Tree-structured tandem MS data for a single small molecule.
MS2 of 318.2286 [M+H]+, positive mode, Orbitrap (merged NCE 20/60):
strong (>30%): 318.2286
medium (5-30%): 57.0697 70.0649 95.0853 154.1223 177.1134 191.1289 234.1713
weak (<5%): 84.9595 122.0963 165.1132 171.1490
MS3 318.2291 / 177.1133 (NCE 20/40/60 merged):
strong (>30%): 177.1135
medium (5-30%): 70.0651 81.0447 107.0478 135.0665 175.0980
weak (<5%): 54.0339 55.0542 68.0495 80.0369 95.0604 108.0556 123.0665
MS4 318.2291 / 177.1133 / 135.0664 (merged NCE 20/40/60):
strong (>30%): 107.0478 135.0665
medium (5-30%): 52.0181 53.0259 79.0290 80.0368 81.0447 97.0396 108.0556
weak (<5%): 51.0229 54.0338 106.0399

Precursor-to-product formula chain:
C17H28N5O+, minus C8H15NO gives C9H13N4+, minus C3H6 gives C6H7N4+
FORMULA: C17H27N5O
SMILES: CCCCC(=O)N1CCN(c2cnnc(N3CCCC3)c2)CC1
